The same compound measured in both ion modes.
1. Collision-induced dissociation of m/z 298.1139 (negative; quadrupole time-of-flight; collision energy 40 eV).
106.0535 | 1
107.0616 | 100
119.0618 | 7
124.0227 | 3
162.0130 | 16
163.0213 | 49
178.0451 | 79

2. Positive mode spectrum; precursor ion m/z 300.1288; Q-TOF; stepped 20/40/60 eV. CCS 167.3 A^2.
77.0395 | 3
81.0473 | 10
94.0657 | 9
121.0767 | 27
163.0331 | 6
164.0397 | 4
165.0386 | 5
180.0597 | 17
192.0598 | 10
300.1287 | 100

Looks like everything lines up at 299.1212 from 298.1139 as [M-H]-, 299.1215 from 300.1288 as [M+H]+ neutral.
1. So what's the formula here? C15H17N5S
2. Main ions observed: from the [M-H]- precursor, 178.0451 C8H8N3S-, 163.0213 C7H5N3S-, 162.0130 C7H4N3S-, 119.0618 C7H7N2-, 107.0616 C6H7N2-
3. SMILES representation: CCc1cc2c(N3CCCC3c3ccn[nH]3)ncnc2s1
